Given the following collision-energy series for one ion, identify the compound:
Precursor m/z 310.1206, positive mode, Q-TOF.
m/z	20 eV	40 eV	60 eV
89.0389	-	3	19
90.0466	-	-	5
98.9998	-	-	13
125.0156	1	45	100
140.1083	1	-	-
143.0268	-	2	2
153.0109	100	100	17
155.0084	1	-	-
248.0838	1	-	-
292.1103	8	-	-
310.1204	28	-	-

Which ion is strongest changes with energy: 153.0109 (C8H6ClO+) at the low end, 125.0156 (C7H6Cl+) at the high end.
- Identify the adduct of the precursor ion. [M+H]+
- Neutral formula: C16H20ClNO3
- SMILES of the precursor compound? Cc1cc(Cl)cc(C(=O)N2CCCC(CCC(=O)O)C2)c1
